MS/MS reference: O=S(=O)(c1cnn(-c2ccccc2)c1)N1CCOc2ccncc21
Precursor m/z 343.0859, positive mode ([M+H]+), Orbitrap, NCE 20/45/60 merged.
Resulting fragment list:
# mz,Intensity [%]
136.0629,100
135.0551,74
109.0520,73
343.0860,70
95.0364,19
121.0395,11
80.0493,5
81.0571,5
110.0234,4
79.0414,3
82.0285,2
108.0442,2
96.0442,2
